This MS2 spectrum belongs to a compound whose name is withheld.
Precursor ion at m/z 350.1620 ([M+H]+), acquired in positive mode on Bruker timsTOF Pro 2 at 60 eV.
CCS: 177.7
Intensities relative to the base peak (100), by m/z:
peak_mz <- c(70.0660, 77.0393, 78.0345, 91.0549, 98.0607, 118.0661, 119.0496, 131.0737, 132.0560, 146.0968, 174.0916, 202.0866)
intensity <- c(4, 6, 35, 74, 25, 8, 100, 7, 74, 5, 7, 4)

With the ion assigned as [M+H]+, the free molecule has mass 350.1620 - 1.0073 = 349.1547.
A 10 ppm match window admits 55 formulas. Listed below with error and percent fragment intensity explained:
C16H20FN5O3 -0.8 ppm, 100%
C17H24N3O3P -2.3 ppm, 100%
C19H19N5O2 +2.4 ppm, 100%
C18H24ClN3O2 -2.8 ppm, 100%
C14H19F4N5O +6.2 ppm, 100%
Tie-break: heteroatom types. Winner C19H19N5O2 (+2.4 ppm, RDBE 13); runner-up C16H20FN5O3 needs more element kinds.
Main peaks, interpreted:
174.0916 C11H12NO+, loss of C8H8N4O
132.0560 C7H6N3+, loss of C12H14N2O2
131.0737 C9H9N+, loss of C10H11N4O2
119.0496 C8H7O+, loss of C11H13N5O
118.0661 C8H8N+, loss of C11H12N4O2
98.0607 C5H8NO+, loss of C14H12N4O
91.0549 C7H7+, loss of C12H13N5O2; benzyl/tropylium
78.0345 C5H4N+, loss of C14H16N4O2
77.0393 C6H5+, loss of C13H15N5O2; phenyl
Match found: C19H19N5O2 / O=C(NCc1nnc2ccccn12)c1cccc(CN2CCCC2=O)c1
